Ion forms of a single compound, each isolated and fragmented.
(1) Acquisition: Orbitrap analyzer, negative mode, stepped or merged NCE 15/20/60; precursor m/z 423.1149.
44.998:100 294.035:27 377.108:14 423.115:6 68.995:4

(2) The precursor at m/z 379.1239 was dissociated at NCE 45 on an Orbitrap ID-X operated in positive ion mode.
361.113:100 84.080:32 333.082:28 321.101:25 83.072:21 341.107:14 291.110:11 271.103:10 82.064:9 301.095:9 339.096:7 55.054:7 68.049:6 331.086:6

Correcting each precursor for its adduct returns 378.1167 from 423.1149 as [M+HCOO]-; 378.1166 from 379.1239 as [M+H]+.
FORMULA: C17H16F6N2O
FRAGMENTS: from the [M+HCOO]- precursor, 377.108 C17H15F6N2O-, 68.995 CF3-
CLASS: Quinolines and derivatives / 4-quinolinemethanols
SMILES: OC(c1cc(C(F)(F)F)nc2c(C(F)(F)F)cccc12)C1CCCCN1
NAME: mefloquine
